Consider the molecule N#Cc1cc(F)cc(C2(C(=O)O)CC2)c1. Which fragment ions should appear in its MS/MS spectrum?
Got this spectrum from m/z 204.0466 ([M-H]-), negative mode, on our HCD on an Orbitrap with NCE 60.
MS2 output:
**Major** 100.0194 [C7H2N-], 120.0257 [C7H3FN-]
**Moderate** 50.0035, 74.0036, 114.0355 [C8H4N-], 138.0353 [C10H4N-], 140.0510 [C10H6N-], 158.0416 [C10H5FN-]
**Minor** 44.9981 [CHO2-]
